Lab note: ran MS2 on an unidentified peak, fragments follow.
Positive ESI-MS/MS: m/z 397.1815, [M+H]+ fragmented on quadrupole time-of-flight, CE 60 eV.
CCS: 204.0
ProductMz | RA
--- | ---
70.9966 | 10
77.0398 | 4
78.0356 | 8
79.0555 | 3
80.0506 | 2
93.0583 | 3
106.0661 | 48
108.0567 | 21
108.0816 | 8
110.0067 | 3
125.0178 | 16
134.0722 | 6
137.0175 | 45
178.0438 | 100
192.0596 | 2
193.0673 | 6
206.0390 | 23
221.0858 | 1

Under [M+H]+, neutral M equals 397.1815 - 1.0073 = 396.1742 Da.
105 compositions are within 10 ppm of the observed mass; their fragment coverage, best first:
C17H25FN6O2S -0.4 ppm, 100%
C14H23F3N6O4 +2.4 ppm, 100%
C20H24N6OS +2.5 ppm, 100%
Both C20H24N6OS and C14H23F3N6O4 annotate the same product ions, yet the formula is C20H24N6OS (+2.5 ppm, RDBE 12).
Annotated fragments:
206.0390 C9H8N3OS+, loss of C11H17N3
178.0438 C8H8N3S+, loss of C12H17N3O
137.0175 C6H5N2S+, loss of C14H20N4O
125.0178 C5H5N2S+, loss of C15H20N4O
110.0067 C5H4NS+, loss of C15H21N5O
108.0816 C7H10N+, loss of C13H15N5OS
106.0661 C7H8N+, loss of C13H17N5OS
93.0583 C6H7N+, loss of C14H18N5OS
77.0398 C6H5+, loss of C14H20N6OS
Interpreted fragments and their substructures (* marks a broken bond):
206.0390 *C(=O)c1sc(-c2cnn(C)c2)nc1C
178.0438 *c1sc(-c2cnn(C)c2)nc1C
108.0816 *C(C)c1cccnc1
106.0661 *C(C)c1cccnc1
Compound: Cc1nc(-c2cnn(C)c2)sc1C(=O)N1CCN(C(C)c2cccnc2)CC1; Formula: C20H24N6OS
Note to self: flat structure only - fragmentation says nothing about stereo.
